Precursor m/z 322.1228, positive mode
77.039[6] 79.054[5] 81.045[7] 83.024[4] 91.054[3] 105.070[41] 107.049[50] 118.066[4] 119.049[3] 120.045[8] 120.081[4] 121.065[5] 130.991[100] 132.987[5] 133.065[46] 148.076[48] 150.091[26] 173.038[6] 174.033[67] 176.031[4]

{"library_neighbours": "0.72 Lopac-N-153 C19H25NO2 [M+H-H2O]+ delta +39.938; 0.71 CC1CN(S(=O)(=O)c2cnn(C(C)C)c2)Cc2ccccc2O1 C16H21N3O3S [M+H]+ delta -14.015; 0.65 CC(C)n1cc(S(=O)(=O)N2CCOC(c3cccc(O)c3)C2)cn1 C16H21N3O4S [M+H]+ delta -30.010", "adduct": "[M+H]+", "formula": "C15H19N3O3S", "precursor_ion": "C15H20N3O3S+", "smiles": "CC(C)n1cc(S(=O)(=O)N2CCOc3ccccc3C2)cn1", "instrument": "Bruker timsTOF Pro 2", "collision_energy": "40 eV", "ccs": "167.6"}
